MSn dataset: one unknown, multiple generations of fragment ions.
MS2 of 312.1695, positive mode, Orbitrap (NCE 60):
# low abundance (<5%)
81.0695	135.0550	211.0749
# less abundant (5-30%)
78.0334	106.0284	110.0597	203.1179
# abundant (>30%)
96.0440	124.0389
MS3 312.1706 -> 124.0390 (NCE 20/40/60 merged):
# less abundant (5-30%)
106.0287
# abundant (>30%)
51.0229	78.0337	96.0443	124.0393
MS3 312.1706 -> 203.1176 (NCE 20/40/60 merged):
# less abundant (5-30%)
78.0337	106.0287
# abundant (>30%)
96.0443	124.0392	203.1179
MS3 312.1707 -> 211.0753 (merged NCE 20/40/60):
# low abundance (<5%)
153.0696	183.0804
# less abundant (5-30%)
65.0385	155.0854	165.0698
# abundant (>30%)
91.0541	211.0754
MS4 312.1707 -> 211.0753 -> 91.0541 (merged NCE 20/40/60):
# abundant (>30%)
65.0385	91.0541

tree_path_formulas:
C18H22N3O2+ -(C6H7NO)-> C12H15N2O+
Give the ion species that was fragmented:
[M+H]+
Which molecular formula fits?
C18H21N3O2
Canonical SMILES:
Cc1cc(OCC2CCN(C(=O)c3ccccn3)CC2)ccn1
